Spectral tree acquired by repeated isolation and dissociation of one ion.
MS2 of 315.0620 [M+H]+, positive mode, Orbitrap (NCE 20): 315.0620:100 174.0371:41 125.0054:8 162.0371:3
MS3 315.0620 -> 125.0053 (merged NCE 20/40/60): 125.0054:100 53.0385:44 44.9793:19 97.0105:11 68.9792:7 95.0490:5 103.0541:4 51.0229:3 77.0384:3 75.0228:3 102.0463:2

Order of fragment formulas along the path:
C16H15N2OS2+ -(C10H10N2S)-> C6H5OS+
Molecular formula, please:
C16H14N2OS2
Connectivity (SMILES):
c1(-c2ncccc2CNC(=O)c2cc(C)cs2)cccs1
